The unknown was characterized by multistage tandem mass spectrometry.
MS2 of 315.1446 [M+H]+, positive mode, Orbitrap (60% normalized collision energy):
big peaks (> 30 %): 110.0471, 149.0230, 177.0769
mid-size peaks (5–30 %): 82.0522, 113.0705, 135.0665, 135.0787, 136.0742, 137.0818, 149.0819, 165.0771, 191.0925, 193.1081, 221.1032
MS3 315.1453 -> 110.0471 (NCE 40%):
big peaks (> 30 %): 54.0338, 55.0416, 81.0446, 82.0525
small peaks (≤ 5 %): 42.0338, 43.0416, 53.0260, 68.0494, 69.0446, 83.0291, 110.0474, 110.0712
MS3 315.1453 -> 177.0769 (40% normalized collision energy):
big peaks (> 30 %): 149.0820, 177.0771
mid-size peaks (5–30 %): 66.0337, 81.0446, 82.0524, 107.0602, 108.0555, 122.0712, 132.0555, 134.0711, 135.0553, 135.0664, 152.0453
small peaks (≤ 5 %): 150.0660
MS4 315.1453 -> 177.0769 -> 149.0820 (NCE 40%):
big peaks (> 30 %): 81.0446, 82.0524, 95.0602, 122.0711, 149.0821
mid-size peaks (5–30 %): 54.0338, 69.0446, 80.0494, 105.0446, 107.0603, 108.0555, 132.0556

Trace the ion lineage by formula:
C16H19N4O3+ -(C8H10O2)-> C8H9N4O+ -(CO)-> C7H9N4+
FORMULA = C16H18N4O3
SMILES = O=C(COc1ccccc1)Nc1cnc(N2CCOCC2)nc1
NAME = N-[2-(MORPHOLIN-4-YL)PYRIMIDIN-5-YL]-2-PHENOXYACETAMIDE
